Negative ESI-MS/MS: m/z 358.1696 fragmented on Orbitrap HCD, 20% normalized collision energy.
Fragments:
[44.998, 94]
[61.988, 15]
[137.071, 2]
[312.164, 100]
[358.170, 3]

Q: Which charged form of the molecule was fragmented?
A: [M+HCOO]-
Q: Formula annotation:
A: C16H27NO3S
Q: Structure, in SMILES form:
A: O=S1(=O)CCC(NC(=O)C2CCC3CCCCC3C2)CC1
